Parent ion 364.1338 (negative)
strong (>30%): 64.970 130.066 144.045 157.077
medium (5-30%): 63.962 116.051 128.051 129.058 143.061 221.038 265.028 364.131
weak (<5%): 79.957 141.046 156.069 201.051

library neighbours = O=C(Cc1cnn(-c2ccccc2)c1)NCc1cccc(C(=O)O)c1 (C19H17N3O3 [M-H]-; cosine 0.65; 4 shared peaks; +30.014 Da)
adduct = [M-H]-
neutral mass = 365.1409
formula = C17H23N3O4S
precursor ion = C17H22N3O4S-
fragments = 265.028 C11H9N2O4S-, 157.077 C10H9N2-, 130.066 C9H8N-, 129.058 C9H7N-, 128.051 C9H6N-, 116.051 C8H6N-, 64.970 HO2S-, 63.962 O2S-
smiles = CC1CCN(S(=O)(=O)NC(Cc2c[nH]c3ccccc23)C(=O)O)CC1
instrument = Orbitrap ID-X, MSn scans merged into one pseudo-MS2
collision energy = merged NCE 20/30/40/60
